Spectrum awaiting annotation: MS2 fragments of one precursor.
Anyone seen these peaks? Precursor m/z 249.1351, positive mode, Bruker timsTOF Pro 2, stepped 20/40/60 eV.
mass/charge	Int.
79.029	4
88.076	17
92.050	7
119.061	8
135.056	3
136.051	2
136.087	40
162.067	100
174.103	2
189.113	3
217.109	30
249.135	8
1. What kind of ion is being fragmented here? [M+H-CH3OH]+
2. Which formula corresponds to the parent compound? C13H20N4O3
3. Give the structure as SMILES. N(C(=O)Nc1ccc(C2CC2)nn1)C(C)C(OC)OC
